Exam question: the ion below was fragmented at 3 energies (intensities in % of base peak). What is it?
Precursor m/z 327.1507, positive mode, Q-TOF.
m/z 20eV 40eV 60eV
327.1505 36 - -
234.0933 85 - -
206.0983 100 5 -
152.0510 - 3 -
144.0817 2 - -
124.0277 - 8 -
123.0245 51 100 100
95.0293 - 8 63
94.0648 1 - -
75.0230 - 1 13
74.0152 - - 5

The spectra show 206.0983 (C12H13FNO+) as the strongest signal at low energy, with 123.0245 (C7H4FO+) taking its place at high energy.
1. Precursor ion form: [M+H]+
2. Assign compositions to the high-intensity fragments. 234.0933 C13H13FNO2+, 206.0983 C12H13FNO+, 123.0245 C7H4FO+, 95.0293 C6H4F+, 75.0230 C6H3+
3. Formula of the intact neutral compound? C19H19FN2O2
4. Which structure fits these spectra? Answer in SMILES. O=C(Nc1ccccc1)C1CCCN(C(=O)c2ccccc2F)C1
5. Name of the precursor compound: 1-(2-fluorobenzoyl)-N-phenylpiperidine-3-carboxamide
